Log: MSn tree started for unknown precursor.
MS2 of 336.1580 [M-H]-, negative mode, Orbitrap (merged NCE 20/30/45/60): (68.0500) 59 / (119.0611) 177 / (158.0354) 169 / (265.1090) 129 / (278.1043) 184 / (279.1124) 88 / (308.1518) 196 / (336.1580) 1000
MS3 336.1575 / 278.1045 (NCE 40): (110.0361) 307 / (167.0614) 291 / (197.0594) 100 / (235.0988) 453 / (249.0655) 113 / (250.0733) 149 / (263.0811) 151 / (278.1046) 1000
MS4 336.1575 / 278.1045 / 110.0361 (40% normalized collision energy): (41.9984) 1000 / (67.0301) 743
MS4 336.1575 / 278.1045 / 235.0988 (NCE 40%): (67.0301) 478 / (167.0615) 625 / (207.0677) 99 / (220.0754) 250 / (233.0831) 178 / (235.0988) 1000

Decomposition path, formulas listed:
C17H18N7O-, minus C2H6N2 gives C15H12N5O-, minus C11H8N2 gives C4H4N3O-
C17H18N7O-, minus C2H6N2 gives C15H12N5O-, minus CHNO gives C14H11N4-
So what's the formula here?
C17H19N7O
Output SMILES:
CCn1nnnc1-c1cccc(NC(=O)c2cnc3n2CCCC3)c1
